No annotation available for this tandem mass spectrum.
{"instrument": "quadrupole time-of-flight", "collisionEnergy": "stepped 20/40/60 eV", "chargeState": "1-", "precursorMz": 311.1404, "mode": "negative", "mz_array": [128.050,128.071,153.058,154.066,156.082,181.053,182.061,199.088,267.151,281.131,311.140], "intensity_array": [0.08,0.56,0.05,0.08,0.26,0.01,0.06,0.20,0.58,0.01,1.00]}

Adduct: [M-H]-
Formula: C18H20N2O3
Name: rac-(3R,4R)-4-methyl-1-[3-(quinolin-4-yl)propanoyl]pyrrolidine-3-carboxylic acid
Smiles: CC1CN(C(=O)CCc2ccnc3ccccc23)CC1C(=O)O
